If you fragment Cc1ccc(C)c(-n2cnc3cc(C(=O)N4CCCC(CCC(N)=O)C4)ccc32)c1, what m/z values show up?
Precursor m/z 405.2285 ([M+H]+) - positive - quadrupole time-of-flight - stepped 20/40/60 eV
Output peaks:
  194.0975   5
  205.0788   2 [C14H9N2+]
  206.0849   12 [C14H10N2+]
  220.1006   5 [C15H12N2+]
  221.1083   10 [C15H13N2+]
  249.1041   100 [C16H13N2O+]
  405.2288   37 [C24H29N4O2+]
